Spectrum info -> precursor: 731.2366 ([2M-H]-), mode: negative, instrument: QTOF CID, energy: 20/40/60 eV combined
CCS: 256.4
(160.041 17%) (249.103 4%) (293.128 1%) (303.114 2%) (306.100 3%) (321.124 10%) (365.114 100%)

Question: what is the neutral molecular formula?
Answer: C20H18N2O5
Question: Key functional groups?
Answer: carboxylic acid; amide; lactam; benzene ring
Question: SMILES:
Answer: CC1Oc2c(cccc2C(=O)N2CCc3c(cccc3C(=O)O)C2)NC1=O
